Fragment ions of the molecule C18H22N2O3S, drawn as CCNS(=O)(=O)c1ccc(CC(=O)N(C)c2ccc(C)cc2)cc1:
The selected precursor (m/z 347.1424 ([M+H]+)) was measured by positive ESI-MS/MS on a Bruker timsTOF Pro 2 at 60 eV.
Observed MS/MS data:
peak_list = [
    (120.082,100,"C8H10N+"),
    (137.016,87),
    (107.074,78,"C7H9N+"),
    (106.066,74,"C7H8N+"),
    (134.097,64,"C9H12N+"),
    (91.055,46,"C7H7+"),
    (194.097,29,"C14H12N+"),
    (139.013,27)
]
Collision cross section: 190.9
